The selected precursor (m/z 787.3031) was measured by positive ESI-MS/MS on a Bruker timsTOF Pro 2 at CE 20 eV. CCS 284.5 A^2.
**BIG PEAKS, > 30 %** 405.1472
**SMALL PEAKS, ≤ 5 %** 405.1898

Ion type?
[2M+Na]+
Molecular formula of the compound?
C19H22N6OS
Annotated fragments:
405.1472 C19H22N6NaOS+
